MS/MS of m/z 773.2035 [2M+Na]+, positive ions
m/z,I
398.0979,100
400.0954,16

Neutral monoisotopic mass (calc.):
375.1075
Which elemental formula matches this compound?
C18H21N3O2S2
Which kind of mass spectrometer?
Bruker timsTOF Pro 2
Collision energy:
60 eV
Collision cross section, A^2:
264.6
